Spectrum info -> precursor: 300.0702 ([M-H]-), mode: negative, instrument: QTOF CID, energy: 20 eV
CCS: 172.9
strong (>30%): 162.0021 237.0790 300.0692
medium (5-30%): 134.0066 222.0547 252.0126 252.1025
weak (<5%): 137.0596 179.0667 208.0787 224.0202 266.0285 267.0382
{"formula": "C16H15NO3S", "smiles": "COc1ccc(S(=O)Cc2ccc(C#N)cc2)cc1OC"}
